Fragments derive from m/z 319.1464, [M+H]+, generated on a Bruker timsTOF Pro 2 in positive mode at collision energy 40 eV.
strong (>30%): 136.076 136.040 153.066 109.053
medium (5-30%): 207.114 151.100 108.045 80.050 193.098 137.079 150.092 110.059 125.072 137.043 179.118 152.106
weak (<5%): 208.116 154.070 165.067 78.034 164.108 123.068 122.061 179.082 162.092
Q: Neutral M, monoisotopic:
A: 318.1380
Q: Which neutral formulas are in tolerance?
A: C17H19FN2O3 (+3.6 ppm), C8H24FN6O2PS (-3.7 ppm), C13H23F4O2P (+6.1 ppm), C11H20FN6O2P (+6.9 ppm), C17H22ClF3 (+9.1 ppm); 48 CHNOPSFCl formulas within 10 ppm
Q: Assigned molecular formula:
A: C17H19FN2O3
Q: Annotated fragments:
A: 179.118 C10H15N2O+; 150.092 C9H12NO+; 136.076 C8H10NO+; 109.053 C6H7NO+; 80.050 C5H6N+; 78.034 C5H4N+
Q: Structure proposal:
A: CCC(CNC(=O)c1ccn(C)c(=O)c1)Oc1ccccc1F
